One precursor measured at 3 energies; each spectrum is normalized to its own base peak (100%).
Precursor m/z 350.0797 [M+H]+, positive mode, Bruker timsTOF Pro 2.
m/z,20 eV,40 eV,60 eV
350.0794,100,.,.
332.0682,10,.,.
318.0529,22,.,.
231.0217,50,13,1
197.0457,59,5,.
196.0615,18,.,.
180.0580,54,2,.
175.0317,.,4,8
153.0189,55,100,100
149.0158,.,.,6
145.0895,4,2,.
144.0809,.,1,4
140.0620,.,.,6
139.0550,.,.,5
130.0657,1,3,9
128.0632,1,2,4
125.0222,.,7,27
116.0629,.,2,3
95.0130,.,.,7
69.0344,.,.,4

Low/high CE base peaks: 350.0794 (C17H17ClNO5+) / 153.0189 (C7H5O4+).
FRAGMENTS	318.0529 C16H13ClNO4+, 231.0217 C13H8ClO2+, 197.0457 C9H9O5+, 196.0615 C9H10NO4+, 180.0580 C10H11ClN+, 153.0189 C7H5O4+, 125.0222 C6H5O3+
FORMULA	C17H16ClNO5
SMILES	c1(C(=O)OC)ccc(C(=O)N2CCOC(c3cccc(Cl)c3)C2)o1
